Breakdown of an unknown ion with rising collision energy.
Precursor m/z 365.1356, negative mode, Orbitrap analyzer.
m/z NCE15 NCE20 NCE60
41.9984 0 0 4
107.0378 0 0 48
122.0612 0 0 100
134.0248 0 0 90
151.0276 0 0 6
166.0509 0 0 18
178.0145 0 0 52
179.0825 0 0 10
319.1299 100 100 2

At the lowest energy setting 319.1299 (C16H19N2O5-) is the base peak; at the highest, 122.0612 (C7H8NO-) is.
Which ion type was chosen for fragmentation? [M+HCOO]-
Major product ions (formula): 319.1299 C16H19N2O5-, 178.0145 C8H4NO4-, 166.0509 C8H8NO3-, 134.0248 C7H4NO2-, 122.0612 C7H8NO-, 107.0378 C6H5NO-
Which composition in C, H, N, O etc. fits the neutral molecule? C16H20N2O5
Which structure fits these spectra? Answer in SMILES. COc1cc(NC(=O)CN2CCCCCC2=O)ccc1C(=O)O
